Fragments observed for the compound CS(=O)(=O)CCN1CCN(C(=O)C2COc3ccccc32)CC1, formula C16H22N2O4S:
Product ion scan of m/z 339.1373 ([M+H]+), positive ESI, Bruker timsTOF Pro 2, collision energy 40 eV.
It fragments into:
- 119.050   1.00 [C8H7O+]
- 91.055   0.63 [C7H7+]
- 193.101   0.42
- 99.092   0.24 [C5H11N2+]
- 150.059   0.09 [C5H12NO2S+]
- 113.108   0.05 [C6H13N2+]
- 245.129   0.03 [C14H17N2O2+]
- 161.071   0.03
- 87.092   0.03 [C4H11N2+]
- 178.054   0.03
- 98.061   0.03 [C5H8NO+]
- 216.103   0.02 [C13H14NO2+]
- 84.069   0.02 [C4H8N2+]
CCS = 177.9
